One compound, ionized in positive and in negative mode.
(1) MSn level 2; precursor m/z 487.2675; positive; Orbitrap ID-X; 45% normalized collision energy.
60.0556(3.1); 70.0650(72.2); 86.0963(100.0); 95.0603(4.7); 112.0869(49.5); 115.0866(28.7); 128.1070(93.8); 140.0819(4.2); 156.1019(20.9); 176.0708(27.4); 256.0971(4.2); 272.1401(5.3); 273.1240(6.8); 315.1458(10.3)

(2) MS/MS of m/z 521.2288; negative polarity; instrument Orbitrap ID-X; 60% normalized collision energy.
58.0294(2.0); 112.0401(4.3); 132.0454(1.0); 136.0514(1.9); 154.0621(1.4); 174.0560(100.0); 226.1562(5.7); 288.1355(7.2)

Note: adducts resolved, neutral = 486.2602 from 487.2675 as [M+H]+; 486.2594 from 521.2288 as [M+Cl]-.
formula: C24H34N6O5
fragments: from the [M+H]+ precursor, 176.0708 C10H10NO2+; 128.1070 C7H14NO+; 112.0869 C5H10N3+; 86.0963 C5H12N+; 70.0650 C4H8N+
name: Ac-Leu-Arg-AMC
smiles: CC(=O)NC(CC(C)C)C(=O)NC(CCCN=C(N)N)C(=O)Nc1ccc2c(C)cc(=O)oc2c1
